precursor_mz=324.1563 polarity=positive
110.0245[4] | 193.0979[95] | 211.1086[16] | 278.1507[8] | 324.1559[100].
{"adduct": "[M+H]+", "neutral_mass": "323.1481", "candidate_formulas": "C15H21N3O5 (+2.8 ppm), C13H18FN7O2 (-4.9 ppm), C8H21F4N7S (-7.7 ppm); 34 CHNOPSFCl formulas within 10 ppm", "formula": "C15H21N3O5", "neutral_losses": "CH2O2 (formic acid (or H2O + CO)) to 278.1507", "smiles": "Cc1nc(C(C)(C)C)[nH]c(=O)c1C(=O)N1CCOC(C(=O)O)C1", "instrument": "Bruker timsTOF Pro 2", "collision_energy": "20 eV", "ccs": "175.8"}
